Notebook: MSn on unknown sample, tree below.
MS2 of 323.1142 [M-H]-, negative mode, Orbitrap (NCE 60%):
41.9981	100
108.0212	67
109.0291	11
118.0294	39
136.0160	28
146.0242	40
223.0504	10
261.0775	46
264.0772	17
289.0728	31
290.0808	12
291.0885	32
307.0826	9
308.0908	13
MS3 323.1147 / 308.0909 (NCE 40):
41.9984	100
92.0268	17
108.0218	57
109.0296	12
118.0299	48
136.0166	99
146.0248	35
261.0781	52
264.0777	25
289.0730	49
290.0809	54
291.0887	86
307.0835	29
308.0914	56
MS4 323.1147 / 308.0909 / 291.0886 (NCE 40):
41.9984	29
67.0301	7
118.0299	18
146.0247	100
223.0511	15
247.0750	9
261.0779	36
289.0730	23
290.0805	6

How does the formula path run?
C17H15N4O3-, minus CH3 gives C16H12N4O3-, minus HO gives C16H11N4O2-
- What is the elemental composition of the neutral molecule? C17H16N4O3
- Please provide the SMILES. COc1ccc(O)c(C(=O)NCc2ccc(-n3ccnc3)nc2)c1
